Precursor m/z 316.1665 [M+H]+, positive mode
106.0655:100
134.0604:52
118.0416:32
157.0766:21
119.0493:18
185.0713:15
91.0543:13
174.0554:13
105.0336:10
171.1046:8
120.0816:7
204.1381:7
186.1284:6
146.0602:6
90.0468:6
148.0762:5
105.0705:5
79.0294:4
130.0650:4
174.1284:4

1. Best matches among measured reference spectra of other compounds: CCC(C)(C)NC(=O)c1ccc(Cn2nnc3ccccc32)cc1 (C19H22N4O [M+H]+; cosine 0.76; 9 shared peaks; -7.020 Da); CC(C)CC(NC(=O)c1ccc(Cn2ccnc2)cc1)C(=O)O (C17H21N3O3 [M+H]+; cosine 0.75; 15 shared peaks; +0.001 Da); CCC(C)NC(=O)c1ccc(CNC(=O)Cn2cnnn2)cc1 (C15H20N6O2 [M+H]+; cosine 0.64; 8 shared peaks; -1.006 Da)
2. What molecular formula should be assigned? C17H21N3O3
3. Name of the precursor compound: (2S,3S)-3-methyl-2-({4-[(1H-pyrazol-1-yl)methyl]phenyl}formamido)pentanoic acid
4. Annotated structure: CCC(C)C(NC(=O)c1ccc(Cn2cccn2)cc1)C(=O)O
5. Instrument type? Bruker timsTOF Pro 2
6. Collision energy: 40 eV
7. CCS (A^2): 187.3
